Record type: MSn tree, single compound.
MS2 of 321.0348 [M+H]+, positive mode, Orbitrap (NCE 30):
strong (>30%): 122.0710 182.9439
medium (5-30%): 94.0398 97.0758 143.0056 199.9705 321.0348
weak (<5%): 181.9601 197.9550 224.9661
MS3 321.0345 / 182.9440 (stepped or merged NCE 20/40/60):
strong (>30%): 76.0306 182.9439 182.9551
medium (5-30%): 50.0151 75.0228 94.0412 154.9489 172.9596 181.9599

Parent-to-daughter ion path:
C13H14BrN4O+, minus C6H10N4 gives C7H4BrO+
1. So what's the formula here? C13H13BrN4O
2. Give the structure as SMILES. CCn1cc(C=NNC(=O)c2ccc(Br)cc2)cn1
